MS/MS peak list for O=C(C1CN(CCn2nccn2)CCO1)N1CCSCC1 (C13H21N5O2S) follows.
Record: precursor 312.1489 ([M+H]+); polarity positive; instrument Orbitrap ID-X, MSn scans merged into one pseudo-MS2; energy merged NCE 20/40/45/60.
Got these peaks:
- 56.0494:72
- 84.0442:23
- 84.0805:64
- 85.0520:29
- 104.0526:33
- 112.0754:831
- 130.0319:26
- 181.1083:362
- 185.0596:28
- 243.1163:157
- 312.1490:1000
